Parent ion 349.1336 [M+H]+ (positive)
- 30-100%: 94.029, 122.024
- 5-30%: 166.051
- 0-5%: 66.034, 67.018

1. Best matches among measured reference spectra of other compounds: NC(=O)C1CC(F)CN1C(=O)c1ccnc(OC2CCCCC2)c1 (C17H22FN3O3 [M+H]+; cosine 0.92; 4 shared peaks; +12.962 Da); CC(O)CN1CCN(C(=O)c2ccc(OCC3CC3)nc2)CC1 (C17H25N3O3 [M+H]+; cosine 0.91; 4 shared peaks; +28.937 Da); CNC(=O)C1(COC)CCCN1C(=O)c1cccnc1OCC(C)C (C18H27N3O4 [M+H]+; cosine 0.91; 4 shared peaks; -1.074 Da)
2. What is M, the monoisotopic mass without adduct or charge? 348.1256
3. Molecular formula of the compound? C16H20N4O3S
4. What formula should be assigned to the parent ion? C16H21N4O3S+
5. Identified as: 2-({3-[4-(4-methyl-1,3-thiazol-2-yl)piperazine-1-carbonyl]pyridin-2-yl}oxy)ethan-1-ol
6. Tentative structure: Cc1csc(N2CCN(C(=O)c3cccnc3OCCO)CC2)n1
7. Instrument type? Bruker timsTOF Pro 2
8. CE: 60 eV
9. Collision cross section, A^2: 173.9
